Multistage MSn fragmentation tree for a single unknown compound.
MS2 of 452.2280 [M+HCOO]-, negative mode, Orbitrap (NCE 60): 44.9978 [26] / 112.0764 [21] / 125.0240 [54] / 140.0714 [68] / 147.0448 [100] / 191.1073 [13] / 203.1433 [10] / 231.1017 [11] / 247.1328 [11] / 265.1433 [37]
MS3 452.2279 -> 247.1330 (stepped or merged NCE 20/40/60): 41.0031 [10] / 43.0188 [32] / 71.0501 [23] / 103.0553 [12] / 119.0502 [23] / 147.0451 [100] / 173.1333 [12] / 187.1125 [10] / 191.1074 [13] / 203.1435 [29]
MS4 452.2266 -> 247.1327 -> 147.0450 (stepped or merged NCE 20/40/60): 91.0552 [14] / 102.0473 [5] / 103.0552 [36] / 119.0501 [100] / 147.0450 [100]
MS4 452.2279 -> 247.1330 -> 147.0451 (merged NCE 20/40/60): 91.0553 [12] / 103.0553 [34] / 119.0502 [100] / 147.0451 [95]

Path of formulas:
C23H34NO8- -(C8H15NO5)-> C15H19O3- -(C6H12O)-> C9H7O2-
C23H34NO8- -(C8H15NO5)-> C15H19O3- -(C6H12O)-> C9H7O2-
Formula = C22H33NO6
Smiles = C1(=O)OCC2(O)C1=CCC1C(C)(C)CCC(OC(=O)C(NC(C)=O)C(C)C)C12C
Name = Berkedrimane B
Reported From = Penicillium solitum
